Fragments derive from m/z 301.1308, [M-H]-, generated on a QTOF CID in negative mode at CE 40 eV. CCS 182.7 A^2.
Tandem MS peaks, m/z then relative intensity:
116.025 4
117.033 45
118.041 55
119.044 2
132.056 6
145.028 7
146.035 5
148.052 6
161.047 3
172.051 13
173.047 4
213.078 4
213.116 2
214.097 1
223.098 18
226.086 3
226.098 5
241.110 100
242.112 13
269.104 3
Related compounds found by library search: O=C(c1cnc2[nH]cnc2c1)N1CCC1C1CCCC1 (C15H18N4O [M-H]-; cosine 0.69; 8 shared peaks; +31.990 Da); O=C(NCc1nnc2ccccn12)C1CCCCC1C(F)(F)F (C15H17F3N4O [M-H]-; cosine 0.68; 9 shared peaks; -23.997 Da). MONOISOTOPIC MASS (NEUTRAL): 302.1379. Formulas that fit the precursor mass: C15H18N4O3 (+0.6 ppm), C12H19FN4O4 (-3.2 ppm), C8H23N4O6P (+8.5 ppm); 34 CHNOPSFCl formulas within 10 ppm. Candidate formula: C15H18N4O3. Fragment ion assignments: 241.110 C13H13N4O-, 226.098 C13H12N3O-, 223.098 C13H11N4-, 172.051 C9H6N3O-, 148.052 C7H6N3O-, 146.035 C7H4N3O-, 118.041 C6H4N3-, 116.025 C6H2N3-. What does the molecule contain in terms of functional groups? ester, amide, methoxy, pyridine, piperidine, imidazole. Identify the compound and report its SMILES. COC(=O)C1CC(C)CCN1C(=O)c1ccnc2[nH]cnc12. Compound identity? methyl 1-{3H-imidazo[4,5-b]pyridine-7-carbonyl}-4-methylpiperidine-2-carboxylate.
